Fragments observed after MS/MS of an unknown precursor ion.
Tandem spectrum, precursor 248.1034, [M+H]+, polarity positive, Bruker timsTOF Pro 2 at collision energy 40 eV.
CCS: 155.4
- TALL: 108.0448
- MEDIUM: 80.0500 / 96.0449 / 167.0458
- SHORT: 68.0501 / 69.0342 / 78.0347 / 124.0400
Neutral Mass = 247.0957
Precursor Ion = C12H14N3O3+
Fragments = 167.0458 C7H7N2O3+, 108.0448 C6H6NO+, 96.0449 C5H6NO+
Formula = C12H13N3O3
Rdbe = 8
Groups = amide; imide; pyrrolidine
Smiles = c1(C)[nH]ccc1C(=O)N1CC2C(=O)NC(=O)C2C1
